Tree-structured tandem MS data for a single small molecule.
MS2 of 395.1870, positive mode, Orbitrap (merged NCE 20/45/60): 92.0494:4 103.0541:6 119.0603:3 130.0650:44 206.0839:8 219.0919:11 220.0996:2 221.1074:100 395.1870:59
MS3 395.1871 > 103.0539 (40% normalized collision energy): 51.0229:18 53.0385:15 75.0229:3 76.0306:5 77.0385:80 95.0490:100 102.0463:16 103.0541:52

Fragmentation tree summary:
C25H23N4O+ -(C17H16N4O)-> C8H7+
{"adduct": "[M+H]+", "formula": "C25H22N4O", "smiles": "O=C(Cn1ccc2ccccc21)NC(Cc1ccccc1)c1nc2ccccc2[nH]1"}
